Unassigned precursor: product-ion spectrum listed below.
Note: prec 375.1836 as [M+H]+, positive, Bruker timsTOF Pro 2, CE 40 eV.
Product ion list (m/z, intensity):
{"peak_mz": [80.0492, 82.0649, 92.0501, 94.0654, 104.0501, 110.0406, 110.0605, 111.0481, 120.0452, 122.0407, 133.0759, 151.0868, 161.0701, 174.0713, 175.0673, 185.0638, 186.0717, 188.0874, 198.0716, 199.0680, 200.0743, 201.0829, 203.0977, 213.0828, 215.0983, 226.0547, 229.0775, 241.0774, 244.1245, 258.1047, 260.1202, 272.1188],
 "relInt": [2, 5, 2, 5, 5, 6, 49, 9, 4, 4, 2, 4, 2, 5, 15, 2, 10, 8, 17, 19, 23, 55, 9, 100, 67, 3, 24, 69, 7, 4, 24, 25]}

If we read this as [M+H]+, the neutral should be 375.1836 - 1.0073 = 374.1763 Da.
Candidate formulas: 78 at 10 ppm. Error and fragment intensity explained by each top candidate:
C20H27N2O3P +1.1 ppm, 90%
C10H25F2N8O3P +2.1 ppm, 86%
C19H23FN4O3 +2.4 ppm, 100%
C11H22N10O5 -3.0 ppm, 97%
Best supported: C19H23FN4O3, mass error +2.4 ppm, RDBE 10.
With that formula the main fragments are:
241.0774 C14H10FN2O+, loss of C5H14N2O2
215.0983 C13H12FN2+, loss of C6H12N2O3
213.0828 C13H10FN2+, loss of C6H14N2O3
201.0829 C12H10FN2+, loss of C7H14N2O3
110.0605 C6H8NO+, loss of C13H16FN3O2
Substructure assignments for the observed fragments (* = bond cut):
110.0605 *CC1CC(=O)N(C)C1*
Structure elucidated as COC(C)C(=O)NCC1CC(=O)N(C)C1c1cnn(-c2ccc(F)cc2)c1; its formula is C19H23FN4O3.
